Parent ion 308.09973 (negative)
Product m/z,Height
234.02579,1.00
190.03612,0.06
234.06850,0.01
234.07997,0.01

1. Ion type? [M-H]-
2. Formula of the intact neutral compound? C12H15N5O5
3. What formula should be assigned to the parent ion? C12H14N5O5-
4. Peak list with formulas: 234.02579 C8H4N5O4-; 190.03612 C7H4N5O2-
5. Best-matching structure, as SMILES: CC(C)(C)OC(=O)Nc1nc(=O)c2ncn(CC(=O)O)c2[nH]1
6. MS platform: Orbitrap ID-X
7. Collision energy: 15% (normalized)
